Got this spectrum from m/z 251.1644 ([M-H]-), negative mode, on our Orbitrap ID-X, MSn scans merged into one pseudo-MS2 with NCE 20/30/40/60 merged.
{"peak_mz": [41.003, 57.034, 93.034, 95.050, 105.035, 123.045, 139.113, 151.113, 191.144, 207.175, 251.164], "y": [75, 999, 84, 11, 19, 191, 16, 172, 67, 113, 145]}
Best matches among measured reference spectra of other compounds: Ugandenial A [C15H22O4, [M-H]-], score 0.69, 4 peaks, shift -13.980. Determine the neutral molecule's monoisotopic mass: 252.1725. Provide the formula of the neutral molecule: C15H24O3. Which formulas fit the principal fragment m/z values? 207.175 C14H23O-, 191.144 C13H19O-, 151.113 C10H15O-, 93.034 C6H5O-, 57.034 C3H5O-, 41.003 C2HO-. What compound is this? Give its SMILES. C(CC(=O)O)C(C=CC(=C)CCC(C)=O)C(C)C.
